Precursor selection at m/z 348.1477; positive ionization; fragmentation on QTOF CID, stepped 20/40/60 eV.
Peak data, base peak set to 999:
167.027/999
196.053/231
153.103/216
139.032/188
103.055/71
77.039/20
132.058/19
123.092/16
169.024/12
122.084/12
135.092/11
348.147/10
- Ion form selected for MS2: [M+H]+
- Elemental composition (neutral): C18H22ClN3O2
- Top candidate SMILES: Cn1cc(C2OCCC2CNCc2cc(Cl)cc3c2OCC3)cn1
